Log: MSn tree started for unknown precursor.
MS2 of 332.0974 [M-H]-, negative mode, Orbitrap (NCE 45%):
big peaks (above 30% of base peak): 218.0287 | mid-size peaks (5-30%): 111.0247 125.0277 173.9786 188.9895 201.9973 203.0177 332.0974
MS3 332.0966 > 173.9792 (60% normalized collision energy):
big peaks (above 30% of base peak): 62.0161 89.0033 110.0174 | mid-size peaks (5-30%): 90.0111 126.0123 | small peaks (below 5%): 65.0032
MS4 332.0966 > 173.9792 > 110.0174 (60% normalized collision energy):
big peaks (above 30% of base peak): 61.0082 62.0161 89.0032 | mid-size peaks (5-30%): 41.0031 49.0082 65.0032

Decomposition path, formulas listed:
C14H19FNO5S- -(C8H16NO2)-> C6H3FO3S- -(O2S)-> C6H3FO-
{"formula": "C14H20FNO5S", "smiles": "CCOc1ccc(S(=O)(=O)NCC2(O)CCOCC2)cc1F"}
